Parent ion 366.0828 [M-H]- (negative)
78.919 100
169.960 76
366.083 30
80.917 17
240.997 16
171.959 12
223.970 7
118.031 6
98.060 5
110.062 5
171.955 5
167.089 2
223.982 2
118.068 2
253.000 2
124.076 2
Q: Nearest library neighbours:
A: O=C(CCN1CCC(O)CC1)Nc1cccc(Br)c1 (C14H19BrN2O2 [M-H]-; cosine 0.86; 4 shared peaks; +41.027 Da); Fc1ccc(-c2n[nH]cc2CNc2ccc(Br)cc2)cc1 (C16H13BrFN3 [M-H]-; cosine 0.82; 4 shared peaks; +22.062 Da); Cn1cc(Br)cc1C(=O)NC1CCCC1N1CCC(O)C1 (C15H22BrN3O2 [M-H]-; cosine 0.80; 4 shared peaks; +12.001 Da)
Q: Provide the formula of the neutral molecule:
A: C16H22BrN3O2
Q: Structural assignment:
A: CNC(=O)C1CCN(C(C)C(=O)Nc2cccc(Br)c2)CC1
Q: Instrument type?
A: Bruker timsTOF Pro 2
Q: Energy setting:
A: 40 eV
Q: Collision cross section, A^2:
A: 178.0
